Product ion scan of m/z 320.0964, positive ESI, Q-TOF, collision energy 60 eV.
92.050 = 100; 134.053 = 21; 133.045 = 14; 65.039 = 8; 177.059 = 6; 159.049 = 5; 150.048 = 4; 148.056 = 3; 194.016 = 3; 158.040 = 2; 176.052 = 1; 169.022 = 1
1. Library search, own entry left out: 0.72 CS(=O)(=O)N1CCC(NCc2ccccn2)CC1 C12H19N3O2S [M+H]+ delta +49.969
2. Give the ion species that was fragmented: [M+H]+
3. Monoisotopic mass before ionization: 319.0888
4. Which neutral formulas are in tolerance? C16H15ClFN3O (+1.1 ppm), C12H17NO9 (-3.8 ppm), C11H15ClF5N3 (+5.2 ppm); 55 CHNOPSFCl formulas within 10 ppm
5. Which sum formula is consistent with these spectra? C16H15ClFN3O
6. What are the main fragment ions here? 159.049 C10H6FN+; 148.056 C9H7FN+; 134.053 C9H7F+; 133.045 C9H6F+; 92.050 C6H6N+
7. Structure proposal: O=C(NCc1ccccn1)N1CCc2c(Cl)cc(F)cc2C1
